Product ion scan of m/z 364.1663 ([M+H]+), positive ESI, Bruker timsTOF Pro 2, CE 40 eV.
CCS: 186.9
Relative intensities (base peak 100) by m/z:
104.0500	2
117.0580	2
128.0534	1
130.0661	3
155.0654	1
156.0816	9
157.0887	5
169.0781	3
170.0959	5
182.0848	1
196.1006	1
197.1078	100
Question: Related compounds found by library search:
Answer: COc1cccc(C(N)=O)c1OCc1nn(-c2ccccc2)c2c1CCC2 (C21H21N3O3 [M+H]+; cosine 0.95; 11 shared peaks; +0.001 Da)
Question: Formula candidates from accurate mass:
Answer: C14H26F4NO3P (+1.0 ppm), C21H21N3O3 (+2.0 ppm), C19H23F2N3S (+2.6 ppm), C11H28ClFN5O3P (-3.3 ppm), C16H30ClN3S2 (+5.7 ppm); 71 CHNOPSFCl formulas within 10 ppm
Question: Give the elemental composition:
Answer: C21H21N3O3
Question: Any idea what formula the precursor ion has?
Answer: C21H22N3O3+
Question: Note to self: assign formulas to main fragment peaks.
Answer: 197.1078 C13H13N2+
Question: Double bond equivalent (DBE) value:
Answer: 13
Question: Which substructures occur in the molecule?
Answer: amide, benzene ring, pyrazole
Question: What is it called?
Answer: 2-[4-({1-phenyl-1H,4H,5H,6H-cyclopenta[c]pyrazol-3-yl}methoxy)phenoxy]acetamide
Question: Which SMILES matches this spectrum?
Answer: NC(=O)COc1ccc(OCc2nn(-c3ccccc3)c3c2CCC3)cc1
